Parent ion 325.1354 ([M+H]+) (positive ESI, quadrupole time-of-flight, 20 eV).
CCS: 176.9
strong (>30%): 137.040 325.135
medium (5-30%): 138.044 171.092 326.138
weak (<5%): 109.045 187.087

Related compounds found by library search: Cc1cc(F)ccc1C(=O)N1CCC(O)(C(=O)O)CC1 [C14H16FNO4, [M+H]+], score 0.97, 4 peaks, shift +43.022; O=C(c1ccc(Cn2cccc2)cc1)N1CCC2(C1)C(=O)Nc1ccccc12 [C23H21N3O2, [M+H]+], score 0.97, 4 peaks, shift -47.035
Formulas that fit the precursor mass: C19H17FN2O2 (+2.2 ppm), C9H18F2N8OS (-3.4 ppm), C13H22ClFN2O4 (+9.0 ppm), C12H22FN2O5P (+9.5 ppm); 50 CHNOPSFCl formulas within 10 ppm
What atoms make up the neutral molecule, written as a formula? C19H17FN2O2
Which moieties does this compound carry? amide; lactam; benzene ring; pyrrolidine
Tentative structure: O=C(c1ccc(CF)cc1)N1CCC2(C1)C(=O)Nc1ccccc12
